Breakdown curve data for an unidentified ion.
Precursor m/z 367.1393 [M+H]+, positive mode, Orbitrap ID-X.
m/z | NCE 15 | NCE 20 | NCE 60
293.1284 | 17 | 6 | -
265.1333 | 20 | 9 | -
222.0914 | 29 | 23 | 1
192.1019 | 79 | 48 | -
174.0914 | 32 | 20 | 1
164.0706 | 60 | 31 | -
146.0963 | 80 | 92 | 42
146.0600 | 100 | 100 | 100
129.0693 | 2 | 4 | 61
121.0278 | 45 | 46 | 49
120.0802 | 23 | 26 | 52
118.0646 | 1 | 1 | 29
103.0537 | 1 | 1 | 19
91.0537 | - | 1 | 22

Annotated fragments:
192.1019 C11H14NO2+, 174.0914 C11H12NO+, 164.0706 C9H10NO2+, 146.0963 C10H12N+, 146.0600 C9H8NO+, 120.0802 C8H10N+, 118.0646 C8H8N+, 103.0537 C8H7+
Which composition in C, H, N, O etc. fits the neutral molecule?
C19H18N4O4
Structure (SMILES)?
OC(=O)C(Cc1ccccc1)NC(=O)C(C)n1nnc2ccccc2c1=O
